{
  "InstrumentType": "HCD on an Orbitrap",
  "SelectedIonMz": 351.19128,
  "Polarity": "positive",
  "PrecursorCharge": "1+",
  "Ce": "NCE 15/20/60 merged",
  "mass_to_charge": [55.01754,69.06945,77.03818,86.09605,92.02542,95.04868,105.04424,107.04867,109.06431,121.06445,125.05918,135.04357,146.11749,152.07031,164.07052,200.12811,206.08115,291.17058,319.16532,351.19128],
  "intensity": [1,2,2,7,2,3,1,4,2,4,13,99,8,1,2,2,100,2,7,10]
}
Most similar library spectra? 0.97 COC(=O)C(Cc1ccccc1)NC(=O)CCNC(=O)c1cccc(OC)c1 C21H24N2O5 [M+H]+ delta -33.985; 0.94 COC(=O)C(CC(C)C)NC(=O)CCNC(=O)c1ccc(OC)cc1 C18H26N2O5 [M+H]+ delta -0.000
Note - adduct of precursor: [M+H]+
Which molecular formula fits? C18H26N2O5
Top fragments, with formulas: 206.08115 C11H12NO3+, 146.11749 C7H16NO2+, 135.04357 C8H7O2+, 125.05918 C7H9O2+, 86.09605 C5H12N+
Diagnostic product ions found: 135.04357 = methylenedioxybenzyl or methoxybenzoyl; 86.09605 = leucine/isoleucine immonium
SMILES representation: COC(=O)C(CC(C)C)NC(=O)CCNC(=O)c1cccc(OC)c1
